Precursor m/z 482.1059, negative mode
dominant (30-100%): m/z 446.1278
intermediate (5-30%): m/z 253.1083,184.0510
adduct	[M+Cl]-
formula	C23H21N5O3S
fragments	446.1278 C23H20N5O3S-
class	Organoheterocyclic compounds > Diazinanes > Piperazines
name	Amuvatinib
smiles	S=C(NCc1ccc2c(c1)OCO2)N1CCN(c2ncnc3c2oc2ccccc23)CC1
instrument	Orbitrap ID-X
collision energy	stepped or merged NCE 15/20/60
